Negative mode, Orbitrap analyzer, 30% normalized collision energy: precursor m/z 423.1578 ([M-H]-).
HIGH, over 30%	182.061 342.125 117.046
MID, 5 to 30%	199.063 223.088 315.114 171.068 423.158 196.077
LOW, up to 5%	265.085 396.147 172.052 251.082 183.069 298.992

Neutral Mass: 424.1648
Candidate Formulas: C20H31ClF2O3S (+0.1 ppm), C19H31F2O4PS (+0.5 ppm), C24H20N6O2 (+0.7 ppm), C22H33O2PS2 (-2.1 ppm); 90 CHNOPSFCl formulas within 5 ppm
Formula: C24H20N6O2
Fragments: 223.088 C14H11N2O-, 199.063 C10H7N4O-, 117.046 C7H5N2-
Smiles: Cc1ccc(-c2cc(C(=O)NCc3nncn3-c3ccccc3)c3c(C)noc3n2)cc1
